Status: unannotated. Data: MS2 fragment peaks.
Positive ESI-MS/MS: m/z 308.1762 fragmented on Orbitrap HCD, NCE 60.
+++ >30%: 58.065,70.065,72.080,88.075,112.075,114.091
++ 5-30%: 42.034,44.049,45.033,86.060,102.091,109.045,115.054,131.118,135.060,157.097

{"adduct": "[M+H]+", "neutral_mass": "307.1696", "precursor_ion": "C16H23FN3O2+", "fragments": "114.091 C6H12NO+; 112.075 C6H10NO+; 72.080 C4H10N+", "diagnostic_ions": "109.045 = fluorobenzyl", "formula": "C16H22FN3O2", "rdbe": "7", "groups": "tertiary amine; urea; benzene ring; morpholine; aryl fluoride", "smiles": "c1cc(F)cc(C2CC2NC(=O)NCC2CN(C)CCO2)c1"}
